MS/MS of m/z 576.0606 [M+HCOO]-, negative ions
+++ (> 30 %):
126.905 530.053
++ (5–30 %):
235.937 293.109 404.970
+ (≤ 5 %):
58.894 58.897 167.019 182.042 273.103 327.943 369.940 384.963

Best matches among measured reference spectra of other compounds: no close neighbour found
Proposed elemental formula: C21H21F3IN3O2
Compound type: Benzoic acids and derivatives
Canonical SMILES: O=C(c1ccc(F)c(F)c1Nc1ccc(I)cc1F)N1CC(O)(C2CCCCN2)C1
Exam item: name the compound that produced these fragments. Cobimetinib
Instrument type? Orbitrap ID-X, MSn scans merged into one pseudo-MS2
Collision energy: NCE 15/20/40/60 merged
